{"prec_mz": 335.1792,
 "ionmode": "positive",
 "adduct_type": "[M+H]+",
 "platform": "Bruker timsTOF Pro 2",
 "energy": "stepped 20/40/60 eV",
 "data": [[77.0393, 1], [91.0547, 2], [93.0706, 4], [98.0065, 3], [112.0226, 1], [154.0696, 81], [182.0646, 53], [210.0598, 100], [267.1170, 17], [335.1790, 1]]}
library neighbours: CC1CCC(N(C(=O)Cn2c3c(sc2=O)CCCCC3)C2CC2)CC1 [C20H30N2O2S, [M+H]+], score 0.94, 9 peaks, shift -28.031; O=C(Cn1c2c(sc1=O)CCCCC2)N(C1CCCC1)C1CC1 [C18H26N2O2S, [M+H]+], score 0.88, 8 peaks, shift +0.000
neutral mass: 334.1715
formula: C18H26N2O2S
smiles: CC(C1CC1)N(C(=O)Cn1c2c(sc1=O)CCCCC2)C1CC1
name: N-cyclopropyl-N-(1-cyclopropylethyl)-2-{2-oxo-2H,3H,4H,5H,6H,7H,8H-cyclohepta[d][1,3]thiazol-3-yl}acetamide
